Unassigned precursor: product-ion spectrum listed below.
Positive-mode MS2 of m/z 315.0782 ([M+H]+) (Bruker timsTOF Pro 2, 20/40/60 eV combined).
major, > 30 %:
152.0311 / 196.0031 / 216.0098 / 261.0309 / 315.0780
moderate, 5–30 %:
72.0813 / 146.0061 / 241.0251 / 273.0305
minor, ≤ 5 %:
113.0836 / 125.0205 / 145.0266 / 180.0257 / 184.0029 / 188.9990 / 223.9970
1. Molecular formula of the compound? C14H13F3N2OS
2. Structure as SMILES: C(NC(=O)CSc1ccc(C#N)c(C(F)(F)F)c1)C1CC1
